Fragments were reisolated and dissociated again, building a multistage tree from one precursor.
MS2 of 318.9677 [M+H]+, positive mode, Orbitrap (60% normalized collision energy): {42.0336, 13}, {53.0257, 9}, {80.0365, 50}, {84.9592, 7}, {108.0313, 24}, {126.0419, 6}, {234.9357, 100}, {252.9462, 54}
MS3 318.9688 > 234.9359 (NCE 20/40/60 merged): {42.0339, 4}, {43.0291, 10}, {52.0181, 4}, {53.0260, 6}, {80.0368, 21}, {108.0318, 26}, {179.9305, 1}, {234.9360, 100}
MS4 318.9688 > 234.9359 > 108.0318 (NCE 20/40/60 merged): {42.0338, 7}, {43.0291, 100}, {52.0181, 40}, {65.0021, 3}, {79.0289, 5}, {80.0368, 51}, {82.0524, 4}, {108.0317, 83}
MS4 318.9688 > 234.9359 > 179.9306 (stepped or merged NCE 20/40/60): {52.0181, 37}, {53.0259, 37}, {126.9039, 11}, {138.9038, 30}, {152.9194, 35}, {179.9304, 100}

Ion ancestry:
C8H8IN4O2+ -(C3H4N2O)-> C5H4IN2O+ -(I)-> C5H4N2O+
C8H8IN4O2+ -(C3H4N2O)-> C5H4IN2O+ -(C2HNO)-> C3H3IN+
Question: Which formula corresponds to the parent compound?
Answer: C8H7IN4O2
Question: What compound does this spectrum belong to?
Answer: 4-iodo-N-(3-isoxazolyl)-1-methyl-1H-pyrazole-3-carboxamide
Question: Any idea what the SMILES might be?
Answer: Cn1cc(I)c(C(=O)Nc2ccon2)n1
